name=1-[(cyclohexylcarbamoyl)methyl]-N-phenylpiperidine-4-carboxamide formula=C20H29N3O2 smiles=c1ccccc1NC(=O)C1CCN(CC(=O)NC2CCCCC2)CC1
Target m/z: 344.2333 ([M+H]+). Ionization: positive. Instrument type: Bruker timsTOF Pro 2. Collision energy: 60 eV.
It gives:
intense (> 30 %)	96.0818; 120.0452; 174.0922; 188.1075; 217.1344
moderate (5–30 %)	77.0401; 80.0507; 81.0587; 92.0506; 94.0664; 95.0738; 106.0658; 112.0766; 120.0815; 124.0765; 128.0503; 132.0451; 144.0815; 146.0611; 146.0975
Ion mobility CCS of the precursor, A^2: 196.9
